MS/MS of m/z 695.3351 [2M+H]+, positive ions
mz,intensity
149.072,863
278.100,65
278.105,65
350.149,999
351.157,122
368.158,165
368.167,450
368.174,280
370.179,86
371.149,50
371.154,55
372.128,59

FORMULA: C21H21N3O2
GROUPS: amide, benzene ring, pyridine
SMILES: Cc1cccc(N(C)C(=O)Cc2cccc(OCc3cccnc3)c2)n1
INSTRUMENT: Bruker timsTOF Pro 2
COLLISION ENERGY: 60 eV
CCS: 258.7
